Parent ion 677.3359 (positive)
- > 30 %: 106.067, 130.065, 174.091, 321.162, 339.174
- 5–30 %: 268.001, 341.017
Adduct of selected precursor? [2M+H]+. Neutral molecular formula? C20H22N2O3. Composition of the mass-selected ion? C40H45N4O6+. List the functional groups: amide, phenol, benzene ring. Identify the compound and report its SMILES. CC(=O)N1CC(CCC(=O)Nc2cc(C)ccc2O)c2ccccc21. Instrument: Bruker timsTOF Pro 2. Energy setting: 40 eV. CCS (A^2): 238.2.
